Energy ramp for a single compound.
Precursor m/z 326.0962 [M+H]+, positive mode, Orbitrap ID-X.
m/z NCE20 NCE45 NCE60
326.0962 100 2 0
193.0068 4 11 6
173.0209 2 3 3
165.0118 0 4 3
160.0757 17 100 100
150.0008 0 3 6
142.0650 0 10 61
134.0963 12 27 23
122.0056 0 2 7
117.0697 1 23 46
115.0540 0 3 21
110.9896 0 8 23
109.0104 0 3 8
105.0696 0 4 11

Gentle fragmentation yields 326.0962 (C17H16N3O2S+) as the main ion, while stronger fragmentation makes 160.0757 (C10H10NO+) the main ion.
Peak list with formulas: 193.0068 C8H5N2O2S+; 160.0757 C10H10NO+; 142.0650 C10H8N+; 134.0963 C9H12N+; 117.0697 C9H9+; 115.0540 C9H7+; 105.0696 C8H9+
Best-fit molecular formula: C17H15N3O2S
Propose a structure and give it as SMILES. O=C(Cc1nnc(-c2ccsc2)o1)N1CCc2ccccc2C1
Proposed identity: 1-(1,2,3,4-TETRAHYDROISOQUINOLIN-2-YL)-2-[5-(THIOPHEN-3-YL)-1,3,4-OXADIAZOL-2-YL]ETHAN-1-ONE
